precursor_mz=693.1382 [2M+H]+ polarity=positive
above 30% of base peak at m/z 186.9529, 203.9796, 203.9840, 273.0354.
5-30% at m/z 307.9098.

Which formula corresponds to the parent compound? C13H18N2O5S2
Deduced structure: O=C(c1sc(S(N)(=O)=O)cc1C)N1CCCC1C(=O)OCC
Which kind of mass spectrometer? Bruker timsTOF Pro 2
Which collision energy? 60 eV
Collision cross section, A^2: 245.0
